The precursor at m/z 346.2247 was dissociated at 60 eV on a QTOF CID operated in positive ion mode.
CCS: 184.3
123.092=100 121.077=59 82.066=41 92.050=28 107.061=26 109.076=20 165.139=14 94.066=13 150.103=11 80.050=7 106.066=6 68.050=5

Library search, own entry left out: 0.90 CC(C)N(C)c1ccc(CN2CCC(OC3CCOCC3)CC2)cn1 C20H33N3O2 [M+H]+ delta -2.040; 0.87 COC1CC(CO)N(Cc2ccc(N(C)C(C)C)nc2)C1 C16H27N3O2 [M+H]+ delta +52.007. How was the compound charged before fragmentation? [M+H]+. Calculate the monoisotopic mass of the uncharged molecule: 345.2165. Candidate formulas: C16H32N3O3P (-2.0 ppm), C18H27N5O2 (+2.7 ppm), C12H29F2N5O4 (-3.9 ppm), C13H27F4N5O (+6.5 ppm); 18 CHNOPSFCl formulas within 10 ppm. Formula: C18H27N5O2. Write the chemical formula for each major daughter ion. 165.139 C10H17N2+; 123.092 C7H11N2+; 121.077 C7H9N2+; 109.076 C6H9N2+; 107.061 C6H7N2+; 94.066 C6H8N+; 92.050 C6H6N+; 82.066 C5H8N+. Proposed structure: CC(C)N(C)c1ccc(CN2CC(O)C(Oc3cnn(C)c3)C2)cn1.
